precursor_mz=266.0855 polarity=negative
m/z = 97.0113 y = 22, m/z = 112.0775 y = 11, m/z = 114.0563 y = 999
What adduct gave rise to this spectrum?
[M-H]-
Give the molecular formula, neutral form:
C13H17NO3S
Q: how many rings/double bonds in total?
6
What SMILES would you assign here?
C1CCC(C(=O)O)N1C(=O)CCCc1cccs1
Instrument:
Bruker timsTOF Pro 2
Energy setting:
40 eV
CCS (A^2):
164.2
